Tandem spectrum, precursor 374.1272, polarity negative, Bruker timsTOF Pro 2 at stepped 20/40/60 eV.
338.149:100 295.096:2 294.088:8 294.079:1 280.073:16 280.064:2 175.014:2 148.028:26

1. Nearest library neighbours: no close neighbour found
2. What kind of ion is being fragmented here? [M+Cl]-
3. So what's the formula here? C19H21N3O3
4. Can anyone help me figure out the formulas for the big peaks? 338.149 C19H20N3O3-, 294.088 C16H12N3O3-, 280.073 C15H10N3O3-
5. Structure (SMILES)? CCN(c1ccc(C(=O)Nc2ccc3oc(=O)[nH]c3c2)cc1)C(C)C
